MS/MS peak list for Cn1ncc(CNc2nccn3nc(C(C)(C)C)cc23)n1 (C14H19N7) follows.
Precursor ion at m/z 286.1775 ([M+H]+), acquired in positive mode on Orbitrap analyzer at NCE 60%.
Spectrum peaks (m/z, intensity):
strong (>30%): 96.055 [C4H6N3+]
medium (5-30%): 69.044 114.066
weak (<5%): 175.098 [C9H11N4+] 42.034
